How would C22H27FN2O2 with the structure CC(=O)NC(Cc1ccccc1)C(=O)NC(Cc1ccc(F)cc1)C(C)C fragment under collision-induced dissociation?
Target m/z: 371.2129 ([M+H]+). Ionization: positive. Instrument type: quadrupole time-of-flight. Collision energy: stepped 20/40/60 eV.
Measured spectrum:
• add_peak(329.2036, 7) C20H26FN2O+
• add_peak(190.0875, 9) C11H12NO2+
• add_peak(182.1345, 44) C11H17FN+
• add_peak(165.1087, 8) C11H14F+
• add_peak(162.0923, 29)
• add_peak(123.0619, 3) C8H8F+
• add_peak(120.0816, 100)
• add_peak(109.0458, 48) C7H6F+
• add_peak(103.0553, 9)
